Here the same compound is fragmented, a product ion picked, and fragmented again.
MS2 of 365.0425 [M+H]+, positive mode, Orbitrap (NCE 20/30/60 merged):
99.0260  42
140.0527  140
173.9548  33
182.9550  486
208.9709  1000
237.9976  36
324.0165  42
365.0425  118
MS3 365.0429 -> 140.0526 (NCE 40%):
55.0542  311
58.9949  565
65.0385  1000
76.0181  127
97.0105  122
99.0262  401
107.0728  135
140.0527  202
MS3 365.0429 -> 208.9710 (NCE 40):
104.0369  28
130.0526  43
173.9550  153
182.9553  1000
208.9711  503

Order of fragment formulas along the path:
C15H18BrN4S+ -(C8H8BrN3)-> C7H10NS+
C15H18BrN4S+ -(C7H12N2S)-> C8H6BrN2+
Neutral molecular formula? C15H17BrN4S. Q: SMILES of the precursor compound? Cc1nc(C)c(CCNCc2cn3ccc(Br)cc3n2)s1.
